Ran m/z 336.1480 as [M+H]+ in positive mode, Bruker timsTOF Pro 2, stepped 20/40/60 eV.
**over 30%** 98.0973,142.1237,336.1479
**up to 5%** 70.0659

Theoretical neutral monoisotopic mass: 335.1401. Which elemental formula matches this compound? C17H22ClN3O2. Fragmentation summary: 142.1237 C8H16NO+; 98.0973 C6H12N+; 70.0659 C4H8N+. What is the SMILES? N#Cc1ccc(NC(=O)CCN2CCCCC2CCO)cc1Cl. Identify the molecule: N-(3-chloro-4-cyanophenyl)-3-[2-(2-hydroxyethyl)piperidin-1-yl]propanamide.
